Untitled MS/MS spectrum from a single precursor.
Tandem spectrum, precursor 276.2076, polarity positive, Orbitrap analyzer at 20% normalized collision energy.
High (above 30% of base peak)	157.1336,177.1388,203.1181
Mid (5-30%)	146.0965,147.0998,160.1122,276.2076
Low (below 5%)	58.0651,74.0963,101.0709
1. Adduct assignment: [M+H]+
2. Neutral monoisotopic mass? 275.1998
3. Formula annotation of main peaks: 203.1181 C12H15N2O+, 177.1388 C11H17N2+, 160.1122 C11H14N+, 157.1336 C8H17N2O+, 146.0965 C10H12N+
4. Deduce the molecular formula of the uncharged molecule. C16H25N3O
5. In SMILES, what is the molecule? CCC(C)NC(=O)NCC(C)N1CCc2ccccc21
